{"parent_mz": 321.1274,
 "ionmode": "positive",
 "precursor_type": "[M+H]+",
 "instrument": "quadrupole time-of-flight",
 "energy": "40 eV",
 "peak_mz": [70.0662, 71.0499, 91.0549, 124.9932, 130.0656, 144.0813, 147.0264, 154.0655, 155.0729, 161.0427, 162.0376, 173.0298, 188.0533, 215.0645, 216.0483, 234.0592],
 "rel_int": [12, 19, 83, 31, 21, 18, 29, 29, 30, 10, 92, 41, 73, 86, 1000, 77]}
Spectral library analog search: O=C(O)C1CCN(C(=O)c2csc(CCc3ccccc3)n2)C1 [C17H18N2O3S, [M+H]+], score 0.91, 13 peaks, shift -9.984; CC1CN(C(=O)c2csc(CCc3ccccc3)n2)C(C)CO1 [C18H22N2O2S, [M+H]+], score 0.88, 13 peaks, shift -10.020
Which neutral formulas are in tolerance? C9H20N8OS2 (-0.1 ppm), C16H20N2O3S (+2.1 ppm), C10H22F2N2O5S (-5.1 ppm), C16H20F4S (-6.4 ppm), C13H16N6O4 (-9.9 ppm); 55 CHNOPSFCl formulas within 10 ppm
From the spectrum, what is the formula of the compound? C16H20N2O3S
Assigned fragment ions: 216.0483 C12H10NOS+; 215.0645 C12H11N2S+; 188.0533 C11H10NS+; 124.9932 C5H3NOS+; 91.0549 C7H7+
Informative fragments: 91.0549 = benzyl/tropylium
Assigned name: N-[(2R)-1,4-dihydroxybutan-2-yl]-2-(2-phenylethyl)-1,3-thiazole-4-carboxamide
Canonical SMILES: O=C(NC(CO)CCO)c1csc(CCc2ccccc2)n1
